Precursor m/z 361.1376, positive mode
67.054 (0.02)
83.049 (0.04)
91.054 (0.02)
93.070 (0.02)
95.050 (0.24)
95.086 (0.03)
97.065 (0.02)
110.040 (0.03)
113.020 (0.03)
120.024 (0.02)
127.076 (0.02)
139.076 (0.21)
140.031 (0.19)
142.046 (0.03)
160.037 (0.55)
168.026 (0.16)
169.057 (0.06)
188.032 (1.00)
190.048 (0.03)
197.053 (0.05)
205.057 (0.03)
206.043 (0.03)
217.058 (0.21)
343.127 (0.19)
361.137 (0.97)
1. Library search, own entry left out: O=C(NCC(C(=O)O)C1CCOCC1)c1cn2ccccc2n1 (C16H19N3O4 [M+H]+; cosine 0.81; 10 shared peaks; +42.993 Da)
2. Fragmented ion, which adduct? [M+H]+
3. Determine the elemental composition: C16H19F3N2O4
4. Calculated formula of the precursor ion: C16H20F3N2O4+
5. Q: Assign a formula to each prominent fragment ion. 343.127 C16H18F3N2O3+, 217.058 C9H8F3N2O+, 188.032 C8H5F3NO+, 168.026 C8H4F2NO+, 160.037 C7H5F3N+, 140.031 C7H4F2N+, 139.076 C8H11O2+, 95.050 C6H7O+
6. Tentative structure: Cc1nc(C(F)(F)F)ccc1C(=O)NCC(C(=O)O)C1CCOCC1
7. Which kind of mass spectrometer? Bruker timsTOF Pro 2
8. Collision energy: 20/40/60 eV combined
9. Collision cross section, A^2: 184.6
